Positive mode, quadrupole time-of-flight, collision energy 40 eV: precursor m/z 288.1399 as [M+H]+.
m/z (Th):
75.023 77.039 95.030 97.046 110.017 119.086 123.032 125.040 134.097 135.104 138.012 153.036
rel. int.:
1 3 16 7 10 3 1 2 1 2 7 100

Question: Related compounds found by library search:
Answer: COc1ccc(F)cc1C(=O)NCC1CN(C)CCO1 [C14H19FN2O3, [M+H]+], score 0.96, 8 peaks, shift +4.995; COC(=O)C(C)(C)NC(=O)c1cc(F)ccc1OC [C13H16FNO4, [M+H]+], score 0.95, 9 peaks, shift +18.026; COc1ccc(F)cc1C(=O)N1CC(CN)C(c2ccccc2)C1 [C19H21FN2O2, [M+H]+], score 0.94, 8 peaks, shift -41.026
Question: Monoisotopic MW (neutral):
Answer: 287.1322
Question: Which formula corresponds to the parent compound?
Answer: C17H18FNO2
Question: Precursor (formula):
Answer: C17H19FNO2+
Question: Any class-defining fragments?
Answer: 77.039 = phenyl
Question: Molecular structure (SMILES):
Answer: c1(NC(=O)c2cc(F)ccc2OC)c(C)cc(C)cc1C
